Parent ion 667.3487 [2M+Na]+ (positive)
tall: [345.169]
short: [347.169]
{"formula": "C19H22N4O", "instrument": "Bruker timsTOF Pro 2", "collision_energy": "40 eV", "ccs": "243.7"}
